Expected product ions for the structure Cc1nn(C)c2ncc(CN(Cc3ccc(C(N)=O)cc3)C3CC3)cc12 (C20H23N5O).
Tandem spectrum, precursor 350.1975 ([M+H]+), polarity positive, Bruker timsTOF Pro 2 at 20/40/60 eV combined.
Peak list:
strong (>30%): 160.0875 [C9H10N3+] 162.1029 [C9H12N3+] 333.1713 [C20H21N4O+] 350.1978 [C20H24N5O+]
medium (5-30%): 106.0653 [C7H8N+] 189.1045 200.1181 [C12H14N3+]
